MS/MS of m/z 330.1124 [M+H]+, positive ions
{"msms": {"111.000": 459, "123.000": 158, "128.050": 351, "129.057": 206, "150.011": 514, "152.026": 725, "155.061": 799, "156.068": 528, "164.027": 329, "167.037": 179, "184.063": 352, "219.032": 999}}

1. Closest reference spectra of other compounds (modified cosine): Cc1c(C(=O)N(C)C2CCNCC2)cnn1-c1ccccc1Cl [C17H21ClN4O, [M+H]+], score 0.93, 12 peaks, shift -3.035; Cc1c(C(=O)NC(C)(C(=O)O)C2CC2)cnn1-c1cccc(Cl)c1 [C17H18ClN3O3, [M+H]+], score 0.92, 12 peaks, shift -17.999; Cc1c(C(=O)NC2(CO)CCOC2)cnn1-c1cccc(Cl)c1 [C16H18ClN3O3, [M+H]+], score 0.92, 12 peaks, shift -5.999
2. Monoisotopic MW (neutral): 329.1043
3. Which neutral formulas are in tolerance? C16H16ClN5O (+2.4 ppm), C8H20ClN7O3S (+4.4 ppm), C11H18F3N3O3S (+9.2 ppm); 62 CHNOPSFCl formulas within 10 ppm
4. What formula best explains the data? C16H16ClN5O
5. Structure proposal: CCn1cc(NC(=O)c2cnn(-c3ccccc3Cl)c2C)cn1
6. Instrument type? Bruker timsTOF Pro 2
7. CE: 60 eV
8. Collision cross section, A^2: 185.9
